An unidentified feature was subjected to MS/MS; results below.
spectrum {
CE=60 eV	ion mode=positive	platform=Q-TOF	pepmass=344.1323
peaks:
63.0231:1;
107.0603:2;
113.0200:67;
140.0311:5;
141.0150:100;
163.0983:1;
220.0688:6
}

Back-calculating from [M+H]+, 344.1323 - 1.0073 yields a neutral mass of 343.1250 Da.
Taking C17H15F2N5O from the 61 candidates at 10 ppm (+1.6 ppm error, RDBE 12).
Explaining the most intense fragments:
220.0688 C11H8F2N3+, loss of C6H8N2O
141.0150 C7H3F2O+, loss of C10H13N5
140.0311 C7H4F2N+, loss of C10H12N4O
113.0200 C6H3F2+, loss of C11H13N5O
Which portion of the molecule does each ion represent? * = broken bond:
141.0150 *C(=O)c1ccc(F)cc1F
113.0200 *c1ccc(F)cc1F
Our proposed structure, Fc1ccc(C(=O)Nc2cc(C)nn2-c2nc(C)cc(C)n2)c(F)c1, matches the formula C17H15F2N5O.
Remember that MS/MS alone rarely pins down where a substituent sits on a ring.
